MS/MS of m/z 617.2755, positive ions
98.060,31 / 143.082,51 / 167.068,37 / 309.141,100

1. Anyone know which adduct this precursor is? [2M+H]+
2. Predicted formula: C16H18F2N2O2
3. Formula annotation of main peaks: 309.141 C16H19F2N2O2+, 143.082 C6H11N2O2+, 98.060 C5H8NO+
4. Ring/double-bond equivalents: 8
5. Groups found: amide; lactam; benzene ring; aryl fluoride
6. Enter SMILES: C1CCc2c(F)cc(F)cc2C1NC(=O)C1CCCC(=O)N1
7. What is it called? (2R)-N-[(1R)-5,7-difluoro-1,2,3,4-tetrahydronaphthalen-1-yl]-6-oxopiperidine-2-carboxamide
8. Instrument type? Bruker timsTOF Pro 2
9. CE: stepped 20/40/60 eV
10. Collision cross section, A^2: 228.0
